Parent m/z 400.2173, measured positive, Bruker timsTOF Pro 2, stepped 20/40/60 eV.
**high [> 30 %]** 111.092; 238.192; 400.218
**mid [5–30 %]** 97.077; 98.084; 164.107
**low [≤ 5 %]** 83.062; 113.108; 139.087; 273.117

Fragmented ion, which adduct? [M+H]+. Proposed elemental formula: C21H29N5OS. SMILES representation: O=C(CN1CCN(Cc2nnc(-c3ccccc3)s2)CC1)NC1CCCCC1. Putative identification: N-cyclohexyl-2-{4-[(5-phenyl-1,3,4-thiadiazol-2-yl)methyl]piperazin-1-yl}acetamide.
